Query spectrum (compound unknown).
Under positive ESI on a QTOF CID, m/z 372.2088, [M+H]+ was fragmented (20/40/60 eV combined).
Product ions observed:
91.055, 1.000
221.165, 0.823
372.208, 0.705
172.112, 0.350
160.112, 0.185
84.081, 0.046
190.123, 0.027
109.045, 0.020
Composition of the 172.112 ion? C12H14N+. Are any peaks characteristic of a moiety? 109.045 = fluorobenzyl, 91.055 = benzyl/tropylium. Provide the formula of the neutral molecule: C21H26FN3O2. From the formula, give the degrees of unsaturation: 10. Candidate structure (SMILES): CN(CC1(O)CCN(Cc2ccccc2)C1)C(=O)NCc1cccc(F)c1. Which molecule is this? 3-[(1-benzyl-3-hydroxypyrrolidin-3-yl)methyl]-1-[(3-fluorophenyl)methyl]-3-methylurea.
